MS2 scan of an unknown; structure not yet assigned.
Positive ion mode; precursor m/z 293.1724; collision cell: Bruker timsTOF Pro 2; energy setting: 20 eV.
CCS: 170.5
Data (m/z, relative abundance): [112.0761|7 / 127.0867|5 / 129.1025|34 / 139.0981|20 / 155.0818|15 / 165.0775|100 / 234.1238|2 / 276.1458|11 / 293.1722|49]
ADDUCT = [M+H]+
FORMULA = C13H20N6O2
SMILES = CN(C)c1ncc(NC(=O)N2CCCC(C(N)=O)C2)cn1
NAME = N1-[2-(dimethylamino)pyrimidin-5-yl]piperidine-1,3-dicarboxamide
